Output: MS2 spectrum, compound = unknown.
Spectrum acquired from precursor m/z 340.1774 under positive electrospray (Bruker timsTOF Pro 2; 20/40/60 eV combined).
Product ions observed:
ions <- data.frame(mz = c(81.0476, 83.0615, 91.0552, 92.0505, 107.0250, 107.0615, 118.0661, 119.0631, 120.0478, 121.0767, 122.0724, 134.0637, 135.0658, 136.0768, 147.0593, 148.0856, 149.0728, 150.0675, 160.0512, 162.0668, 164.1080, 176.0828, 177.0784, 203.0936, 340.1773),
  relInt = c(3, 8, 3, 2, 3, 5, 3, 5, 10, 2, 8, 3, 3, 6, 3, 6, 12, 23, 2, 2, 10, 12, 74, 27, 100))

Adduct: [M+H]+
Neutral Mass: 339.1695
Precursor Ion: C18H22N5O2+
Fragments: 203.0936 C10H11N4O+; 177.0784 C8H9N4O+; 176.0828 C9H10N3O+; 164.1080 C10H14NO+; 136.0768 C8H10NO+; 118.0661 C8H8N+; 83.0615 C4H7N2+
Formula: C18H21N5O2
Rdbe: 11
Groups: aniline nitrogen; benzene ring; piperazine; pyrimidine
Smiles: CCOc1ccccc1N1CCN(c2ncnc3onc(C)c23)CC1
